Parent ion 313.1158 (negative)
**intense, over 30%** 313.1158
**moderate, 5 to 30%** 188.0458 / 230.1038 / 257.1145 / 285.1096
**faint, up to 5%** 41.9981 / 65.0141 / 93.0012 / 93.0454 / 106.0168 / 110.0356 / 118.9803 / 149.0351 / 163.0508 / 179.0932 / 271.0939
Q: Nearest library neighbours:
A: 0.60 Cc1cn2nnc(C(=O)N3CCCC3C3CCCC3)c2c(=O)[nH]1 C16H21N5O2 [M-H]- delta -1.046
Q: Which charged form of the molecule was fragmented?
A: [M-H]-
Q: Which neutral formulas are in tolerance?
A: C18H16F2N2O (0.0 ppm), C20H20ClF (-2.2 ppm), C13H14N8O2 (-2.9 ppm); 24 CHNOPSFCl formulas within 5 ppm
Q: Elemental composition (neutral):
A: C13H14N8O2
Q: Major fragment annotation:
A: 230.1038 C11H12N5O-; 65.0141 C3HN2-
Q: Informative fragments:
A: 41.9981 = cyanate
Q: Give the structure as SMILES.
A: c1(-n2[nH]cc(-n3ccnn3)c2=O)cc(N2CCOCC2)ncn1
Q: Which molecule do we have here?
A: Molidustat
Q: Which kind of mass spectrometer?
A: Orbitrap ID-X
Q: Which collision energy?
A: NCE 20/30/60 merged
